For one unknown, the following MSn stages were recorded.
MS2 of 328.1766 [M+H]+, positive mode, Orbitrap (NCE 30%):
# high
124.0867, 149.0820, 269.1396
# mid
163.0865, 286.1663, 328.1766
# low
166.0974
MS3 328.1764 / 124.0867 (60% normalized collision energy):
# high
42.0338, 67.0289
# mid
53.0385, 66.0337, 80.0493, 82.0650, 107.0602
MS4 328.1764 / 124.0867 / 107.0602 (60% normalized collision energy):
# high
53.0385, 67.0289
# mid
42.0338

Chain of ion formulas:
C17H22N5O2+, minus C11H12N2O2 gives C6H10N3+, minus H3N gives C6H7N2+
Best-fit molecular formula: C17H21N5O2
Give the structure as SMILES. CCOc1ccc(NC(=NC(C)=O)Nc2nc(C)cc(C)n2)cc1
